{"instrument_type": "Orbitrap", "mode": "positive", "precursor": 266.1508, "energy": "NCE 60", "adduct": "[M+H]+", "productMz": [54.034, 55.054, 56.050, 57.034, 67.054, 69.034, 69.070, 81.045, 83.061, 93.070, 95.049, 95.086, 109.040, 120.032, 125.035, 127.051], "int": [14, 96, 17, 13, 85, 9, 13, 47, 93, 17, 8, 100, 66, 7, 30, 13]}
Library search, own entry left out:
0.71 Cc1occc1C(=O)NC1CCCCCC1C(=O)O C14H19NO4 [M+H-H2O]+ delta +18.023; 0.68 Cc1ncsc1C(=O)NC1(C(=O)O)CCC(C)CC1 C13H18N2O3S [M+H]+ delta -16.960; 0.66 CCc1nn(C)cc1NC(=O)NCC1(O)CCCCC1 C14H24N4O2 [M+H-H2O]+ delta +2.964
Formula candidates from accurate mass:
C10H20FN3O4 (-1.0 ppm), C13H19N3O3 (+3.3 ppm), C12H24ClNO3 (-3.6 ppm); 5 CHNOPSFCl formulas within 5 ppm
Based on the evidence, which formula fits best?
C13H19N3O3
Tentative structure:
CCC1CC(C(=O)Nc2c[nH]c(C(N)=O)c2)CCO1
Which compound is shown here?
4-(2-ethyloxane-4-amido)-1H-pyrrole-2-carboxamide
